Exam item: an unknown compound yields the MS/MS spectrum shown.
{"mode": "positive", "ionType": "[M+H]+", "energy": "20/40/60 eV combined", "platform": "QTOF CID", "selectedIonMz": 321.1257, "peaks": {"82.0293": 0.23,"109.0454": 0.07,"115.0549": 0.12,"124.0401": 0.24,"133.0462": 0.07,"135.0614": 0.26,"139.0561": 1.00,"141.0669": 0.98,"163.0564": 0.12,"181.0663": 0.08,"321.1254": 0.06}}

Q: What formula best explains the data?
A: C16H17FN2O4
Q: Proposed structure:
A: Cc1noc(C)c1C(=O)NC(C)(CC(=O)O)c1cccc(F)c1
